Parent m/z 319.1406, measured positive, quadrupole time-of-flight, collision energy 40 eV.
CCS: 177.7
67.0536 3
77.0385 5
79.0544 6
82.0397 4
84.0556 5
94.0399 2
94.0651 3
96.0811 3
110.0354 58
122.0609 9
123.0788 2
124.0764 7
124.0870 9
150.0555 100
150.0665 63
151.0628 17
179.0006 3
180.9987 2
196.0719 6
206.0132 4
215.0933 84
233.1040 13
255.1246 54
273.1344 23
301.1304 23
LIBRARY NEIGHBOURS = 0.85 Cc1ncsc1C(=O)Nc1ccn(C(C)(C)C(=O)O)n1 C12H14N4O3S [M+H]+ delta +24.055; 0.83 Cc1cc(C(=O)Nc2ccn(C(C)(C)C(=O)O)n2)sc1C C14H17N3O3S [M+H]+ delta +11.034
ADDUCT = [M+H]+
FORMULA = C15H18N4O4
GROUPS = carboxylic acid, amide, pyrazole
SMILES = CC(C)(C(=O)O)n1ccc(NC(=O)c2noc3c2CCCC3)n1
